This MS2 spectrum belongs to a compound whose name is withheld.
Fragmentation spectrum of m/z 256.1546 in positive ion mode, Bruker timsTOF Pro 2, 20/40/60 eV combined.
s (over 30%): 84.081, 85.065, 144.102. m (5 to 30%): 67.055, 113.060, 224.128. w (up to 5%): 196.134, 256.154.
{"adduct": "[M+H]+", "formula": "C13H21NO4", "groups": "ester, amide, methoxy", "smiles": "COC(=O)C(C)N(C(=O)C1CCOCC1)C1CC1", "name": "methyl 2-[N-cyclopropyl-1-(oxan-4-yl)formamido]propanoate"}
